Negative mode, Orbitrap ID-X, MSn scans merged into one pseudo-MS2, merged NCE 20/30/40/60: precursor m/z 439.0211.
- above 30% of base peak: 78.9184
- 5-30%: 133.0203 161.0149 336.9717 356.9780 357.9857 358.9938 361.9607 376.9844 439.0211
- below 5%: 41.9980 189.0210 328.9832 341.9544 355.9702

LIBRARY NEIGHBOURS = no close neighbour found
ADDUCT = [M-H]-
FORMULA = C17H15BrF2N4O3
CLASS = Benzoic acids and derivatives
GROUPS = amide; alcohol; aniline nitrogen; benzene ring; imidazole; aryl fluoride; aryl bromide
NAME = Binimetinib
SMILES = Cn1cnc2c(F)c(Nc3ccc(Br)cc3F)c(C(=O)NOCCO)cc21
